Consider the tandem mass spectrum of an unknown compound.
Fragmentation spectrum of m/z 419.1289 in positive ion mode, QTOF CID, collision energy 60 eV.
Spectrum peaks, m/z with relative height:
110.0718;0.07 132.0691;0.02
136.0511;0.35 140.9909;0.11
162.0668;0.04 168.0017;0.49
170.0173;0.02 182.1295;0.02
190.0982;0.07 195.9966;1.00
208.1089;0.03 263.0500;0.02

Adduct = [M+H]+
Formula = C20H20ClFN4O3
Groups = amide, benzene ring, pyrazole, aryl fluoride, aryl chloride
Name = 3-(2-chloro-6-fluorophenyl)-5-methyl-N-[1-methyl-3-(oxan-3-yl)-1H-pyrazol-5-yl]-1,2-oxazole-4-carboxamide
Smiles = c1(C2CCCOC2)cc(NC(=O)c2c(-c3c(F)cccc3Cl)noc2C)n(C)n1
